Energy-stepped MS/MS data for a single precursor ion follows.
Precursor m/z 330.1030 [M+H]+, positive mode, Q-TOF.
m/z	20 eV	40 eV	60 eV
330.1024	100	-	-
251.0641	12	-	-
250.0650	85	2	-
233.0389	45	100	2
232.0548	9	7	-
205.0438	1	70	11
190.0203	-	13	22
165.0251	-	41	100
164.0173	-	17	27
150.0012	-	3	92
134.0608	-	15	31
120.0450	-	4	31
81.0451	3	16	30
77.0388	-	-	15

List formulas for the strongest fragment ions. 250.0650 C11H12N3O2S+, 233.0389 C11H9N2O2S+, 205.0438 C10H9N2OS+, 120.0450 C7H6NO+, 81.0451 C4H5N2+, 77.0388 C6H5+. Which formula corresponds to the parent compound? C15H15N5O2S. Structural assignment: COc1ccc(Nc2nc(C(=O)NCc3ncc[nH]3)cs2)cc1.
